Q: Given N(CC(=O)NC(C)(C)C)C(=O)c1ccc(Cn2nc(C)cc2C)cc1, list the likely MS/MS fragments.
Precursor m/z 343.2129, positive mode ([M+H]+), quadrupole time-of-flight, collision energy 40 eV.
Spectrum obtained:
Ion m/z	105.070	107.061	118.042	119.049	120.081	146.060	148.076	174.055	185.108	191.082	213.103	242.129
height	0.20	0.33	0.30	0.17	1.00	0.54	0.54	0.19	0.60	0.22	0.69	0.14
ann	-	C6H7N2+	-	C8H7O+	C8H10N+	C9H8NO+	C9H10NO+	C10H8NO2+	C12H13N2+	C10H11N2O2+	C13H13N2O+	C14H16N3O+
Ion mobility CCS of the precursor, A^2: 200.2
